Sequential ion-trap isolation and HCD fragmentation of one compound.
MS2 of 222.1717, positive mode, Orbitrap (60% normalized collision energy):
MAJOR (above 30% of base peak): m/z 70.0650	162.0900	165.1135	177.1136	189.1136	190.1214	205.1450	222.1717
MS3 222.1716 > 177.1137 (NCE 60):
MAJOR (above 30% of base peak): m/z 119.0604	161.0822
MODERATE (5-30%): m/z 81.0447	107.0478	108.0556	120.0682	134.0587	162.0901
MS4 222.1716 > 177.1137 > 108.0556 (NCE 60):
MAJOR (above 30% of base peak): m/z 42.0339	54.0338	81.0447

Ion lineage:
C11H20N5+ -(C2H7N)-> C9H13N4+
Adduct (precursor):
[M+H]+
So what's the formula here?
C11H19N5
Class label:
Organic nitrogen compounds > Organonitrogen compounds > Amines
Proposed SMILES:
CC(C)c1cc(N2CCC(N)C2)nc(N)n1
